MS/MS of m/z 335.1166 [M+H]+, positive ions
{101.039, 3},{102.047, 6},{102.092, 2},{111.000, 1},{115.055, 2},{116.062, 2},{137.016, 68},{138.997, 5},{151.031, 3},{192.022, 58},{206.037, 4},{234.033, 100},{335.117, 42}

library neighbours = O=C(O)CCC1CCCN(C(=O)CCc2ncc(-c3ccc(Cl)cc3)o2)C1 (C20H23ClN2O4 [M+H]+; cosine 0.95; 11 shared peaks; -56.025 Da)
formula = C17H19ClN2O3
fragments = 234.033 C12H9ClNO2+; 206.037 C11H9ClNO+; 192.022 C10H7ClNO+
groups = amide, alcohol, benzene ring, aryl chloride
smiles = CCC1(O)CN(C(=O)CCc2ncc(-c3ccc(Cl)cc3)o2)C1
instrument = Bruker timsTOF Pro 2
collision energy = 20/40/60 eV combined
ccs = 185.3
